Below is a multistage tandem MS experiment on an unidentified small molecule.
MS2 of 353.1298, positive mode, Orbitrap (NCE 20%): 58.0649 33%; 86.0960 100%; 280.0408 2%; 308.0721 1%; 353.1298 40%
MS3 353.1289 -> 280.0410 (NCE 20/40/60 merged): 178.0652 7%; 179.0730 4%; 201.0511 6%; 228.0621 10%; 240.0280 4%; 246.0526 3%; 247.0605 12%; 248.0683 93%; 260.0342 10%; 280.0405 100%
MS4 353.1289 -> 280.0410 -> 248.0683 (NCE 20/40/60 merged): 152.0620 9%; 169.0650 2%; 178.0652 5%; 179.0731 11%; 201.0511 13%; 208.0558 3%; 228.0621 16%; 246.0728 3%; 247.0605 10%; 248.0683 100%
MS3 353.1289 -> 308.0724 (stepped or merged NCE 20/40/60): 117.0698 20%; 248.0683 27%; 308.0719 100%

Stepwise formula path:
C18H20F3N2S+ -(C4H11N)-> C14H9F3NS+ -(S)-> C14H9F3N+
C18H20F3N2S+ -(C2H7N)-> C16H13F3NS+
1. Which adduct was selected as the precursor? [M+H]+
2. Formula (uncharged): C18H19F3N2S
3. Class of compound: Phenothiazines
4. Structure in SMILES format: CN(C)CCCN1c2ccccc2Sc2ccc(C(F)(F)F)cc21
5. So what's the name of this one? triflupromazine
